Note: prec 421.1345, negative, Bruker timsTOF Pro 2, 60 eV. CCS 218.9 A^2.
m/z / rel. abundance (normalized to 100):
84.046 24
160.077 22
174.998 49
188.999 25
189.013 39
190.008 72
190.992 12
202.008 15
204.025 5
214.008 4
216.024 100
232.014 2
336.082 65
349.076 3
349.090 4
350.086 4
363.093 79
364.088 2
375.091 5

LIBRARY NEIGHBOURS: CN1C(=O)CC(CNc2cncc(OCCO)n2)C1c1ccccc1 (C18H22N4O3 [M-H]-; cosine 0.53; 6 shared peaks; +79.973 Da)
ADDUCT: [M-H]-
FORMULA: C22H22N4O3S
SMILES: O=C(Nc1ccc2nc(N3CCOCC3)sc2c1)c1cccc(N2CCCC2=O)c1
